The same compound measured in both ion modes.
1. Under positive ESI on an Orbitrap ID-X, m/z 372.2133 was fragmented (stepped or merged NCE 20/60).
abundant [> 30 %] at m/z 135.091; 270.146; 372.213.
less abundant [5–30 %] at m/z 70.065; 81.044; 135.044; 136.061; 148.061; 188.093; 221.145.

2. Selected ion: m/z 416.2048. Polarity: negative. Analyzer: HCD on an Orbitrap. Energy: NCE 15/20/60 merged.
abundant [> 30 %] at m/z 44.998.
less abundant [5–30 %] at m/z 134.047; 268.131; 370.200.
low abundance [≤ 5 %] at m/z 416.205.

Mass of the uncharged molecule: 371.2060 from 372.2133 as [M+H]+; 371.2066 from 416.2048 as [M+HCOO]-.
formula	C18H25N7O2
fragments	from the [M+HCOO]- precursor, 370.200 C18H24N7O2-; 268.131 C13H14N7-; 134.047 C5H4N5-
smiles	C(C)(CO)(CO)Cn1cnc2c(N3CCCC(c4ccn[nH]4)C3)ncnc21
